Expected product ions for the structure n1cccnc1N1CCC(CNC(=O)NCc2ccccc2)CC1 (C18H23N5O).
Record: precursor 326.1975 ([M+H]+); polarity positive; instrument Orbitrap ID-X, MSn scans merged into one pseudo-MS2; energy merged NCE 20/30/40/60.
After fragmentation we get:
219.1241=100 = C11H15N4O+
179.1290=38 = C9H15N4+
108.0555=37 = C5H6N3+
176.1183=28 = C10H14N3+
122.0712=22 = C6H8N3+
205.1083=17 = C10H13N4O+
91.0541=12 = C7H7+
97.0395=9 = C4H5N2O+
70.0650=8 = C4H8N+
150.1024=7 = C8H12N3+
326.1969=7 = C18H24N5O+
81.0446=6 = C4H5N2+
